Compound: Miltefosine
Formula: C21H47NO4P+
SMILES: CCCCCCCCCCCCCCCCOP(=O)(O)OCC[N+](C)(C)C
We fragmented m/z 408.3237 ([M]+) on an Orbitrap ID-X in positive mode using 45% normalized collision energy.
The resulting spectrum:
strong (>30%): 86.096 125.000 184.074
medium (5-30%): 60.081 71.073
weak (<5%): 57.070 98.984 104.107
